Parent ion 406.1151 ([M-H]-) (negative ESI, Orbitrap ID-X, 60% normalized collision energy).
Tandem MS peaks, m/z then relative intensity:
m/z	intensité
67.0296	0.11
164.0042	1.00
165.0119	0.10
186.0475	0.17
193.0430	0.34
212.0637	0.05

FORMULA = C18H19F2N5O2S
SMILES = [nH]1c(N2CCN(c3nc4c(OCC)cccc4s3)CC2)nc(C(F)F)cc1=O
